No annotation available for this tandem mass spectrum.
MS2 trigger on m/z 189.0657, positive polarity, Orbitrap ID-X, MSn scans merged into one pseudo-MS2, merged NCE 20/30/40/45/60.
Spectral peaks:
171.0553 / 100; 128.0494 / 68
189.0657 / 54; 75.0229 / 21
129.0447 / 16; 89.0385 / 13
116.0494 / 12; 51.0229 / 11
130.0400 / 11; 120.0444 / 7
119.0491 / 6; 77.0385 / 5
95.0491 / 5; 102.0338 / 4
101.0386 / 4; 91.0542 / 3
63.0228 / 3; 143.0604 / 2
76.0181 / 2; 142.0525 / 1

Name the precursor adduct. [M+H]+
Based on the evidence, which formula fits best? C10H8N2O2
Moieties: carboxylic acid, benzene ring, pyridine
Q: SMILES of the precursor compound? Nc1c(C(=O)O)cnc2ccccc12
Exam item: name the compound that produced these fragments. 4-aminoquinoline-3-carboxylic Acid
